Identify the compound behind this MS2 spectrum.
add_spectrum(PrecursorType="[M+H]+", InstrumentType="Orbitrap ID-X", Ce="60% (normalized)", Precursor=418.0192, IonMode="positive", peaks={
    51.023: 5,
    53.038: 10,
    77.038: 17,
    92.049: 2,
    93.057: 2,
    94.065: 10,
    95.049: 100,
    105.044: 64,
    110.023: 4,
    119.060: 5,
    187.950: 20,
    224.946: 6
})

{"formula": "C18H13BrFN3O3", "smiles": "COc1cc(=O)n(-c2ccccc2)nc1C(=O)Nc1ccc(Br)cc1F"}
